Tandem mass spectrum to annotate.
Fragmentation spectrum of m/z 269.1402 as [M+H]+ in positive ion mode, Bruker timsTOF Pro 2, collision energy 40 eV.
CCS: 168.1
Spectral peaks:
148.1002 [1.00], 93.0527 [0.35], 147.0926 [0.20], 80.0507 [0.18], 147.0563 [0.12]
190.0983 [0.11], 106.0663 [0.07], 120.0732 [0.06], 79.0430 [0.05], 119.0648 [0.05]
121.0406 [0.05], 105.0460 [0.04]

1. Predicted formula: C15H16N4O
2. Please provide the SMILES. Cc1cnc(C(=O)N2CCCC2c2ccncc2)cn1
3. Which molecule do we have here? 2-methyl-5-[2-(pyridin-4-yl)pyrrolidine-1-carbonyl]pyrazine
